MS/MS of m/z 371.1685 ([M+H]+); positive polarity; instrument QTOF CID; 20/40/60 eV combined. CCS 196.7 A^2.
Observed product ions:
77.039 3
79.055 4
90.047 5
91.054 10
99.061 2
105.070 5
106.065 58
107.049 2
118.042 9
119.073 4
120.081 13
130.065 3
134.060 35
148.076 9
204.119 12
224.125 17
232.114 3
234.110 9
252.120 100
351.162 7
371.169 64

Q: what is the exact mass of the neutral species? 370.1605
Annotated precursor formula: C20H21F2N4O+
What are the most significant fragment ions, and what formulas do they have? 252.120 C14H16F2NO+, 234.110 C14H14F2N+, 224.125 C13H16F2N+, 148.076 C9H10NO+, 134.060 C8H8NO+, 120.081 C8H10N+, 106.065 C7H8N+, 91.054 C7H7+
Peak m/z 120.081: C8H10N+
Loss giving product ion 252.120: C6H5N3
Is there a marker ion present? 91.054 = benzyl/tropylium
Q: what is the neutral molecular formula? C20H20F2N4O
Determine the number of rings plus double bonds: 12
Functional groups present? amide, benzene ring
Molecular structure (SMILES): O=C(NCC1CCC(F)(F)C1)c1ccc(Cn2nnc3ccccc32)cc1
Give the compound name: 4-[(1H-1,2,3-benzotriazol-1-yl)methyl]-N-[(3,3-difluorocyclopentyl)methyl]benzamide
